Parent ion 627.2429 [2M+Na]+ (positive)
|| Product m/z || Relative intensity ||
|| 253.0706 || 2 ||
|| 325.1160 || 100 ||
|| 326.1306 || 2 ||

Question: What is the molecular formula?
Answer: C16H18N2O4
Question: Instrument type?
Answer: Bruker timsTOF Pro 2
Question: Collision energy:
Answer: 60 eV
Question: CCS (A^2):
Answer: 228.4
